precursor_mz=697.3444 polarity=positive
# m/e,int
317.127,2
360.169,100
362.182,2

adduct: [2M+Na]+
neutral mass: 337.1790
formula: C20H23N3O2
fragments: 360.169 C20H23N3NaO2+
smiles: O1CCC(COC2CCN(c3c(C#N)cnc4ccccc34)CC2)C1
instrument: Bruker timsTOF Pro 2
collision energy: 40 eV
ccs: 258.4
